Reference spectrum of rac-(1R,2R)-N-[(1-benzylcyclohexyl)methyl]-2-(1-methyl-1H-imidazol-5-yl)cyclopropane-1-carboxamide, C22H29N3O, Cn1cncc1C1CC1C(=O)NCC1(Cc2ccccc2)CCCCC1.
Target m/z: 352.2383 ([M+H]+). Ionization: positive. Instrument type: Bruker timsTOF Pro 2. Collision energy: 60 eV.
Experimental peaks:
80.0500 25 C5H6N+
91.0547 27 C7H7+
94.0528 4 C5H6N2+
94.0655 18 C6H8N+
104.0494 5 C7H6N+
106.0528 3 C6H6N2+
107.0607 100 C6H7N2+
108.0448 3
109.0764 6 C6H9N2+
121.0764 98 C7H9N2+
123.0557 3
124.0635 2
131.0608 5 C8H7N2+
136.0880 5 C7H10N3+
149.0713 22 C8H9N2O+
166.0976 3 C8H12N3O+
232.1452 4 C13H18N3O+
260.1762 7 C15H22N3O+
CCS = 194.5
